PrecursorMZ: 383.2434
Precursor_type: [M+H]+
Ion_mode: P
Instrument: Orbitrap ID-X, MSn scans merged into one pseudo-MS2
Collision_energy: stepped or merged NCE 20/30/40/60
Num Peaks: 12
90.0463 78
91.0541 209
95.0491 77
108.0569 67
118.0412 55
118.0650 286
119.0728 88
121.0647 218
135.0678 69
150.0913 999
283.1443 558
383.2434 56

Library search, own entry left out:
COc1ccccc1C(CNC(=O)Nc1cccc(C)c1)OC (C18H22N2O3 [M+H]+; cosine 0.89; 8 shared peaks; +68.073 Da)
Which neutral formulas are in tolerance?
C19H34ClF3N2 (-0.4 ppm), C17H30F4N4O (+1.4 ppm), C22H30N4O2 (-2.0 ppm), C20H29F3N4 (+4.4 ppm); 22 CHNOPSFCl formulas within 5 ppm
Empirical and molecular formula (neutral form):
C22H30N4O2
Annotated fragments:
283.1443 C17H19N2O2+; 150.0913 C9H12NO+; 118.0650 C8H8N+
Calc. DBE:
10
Best-matching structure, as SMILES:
COc1ccc(C(CNC(=O)Nc2cccc(C)c2)N2CCN(C)CC2)cc1
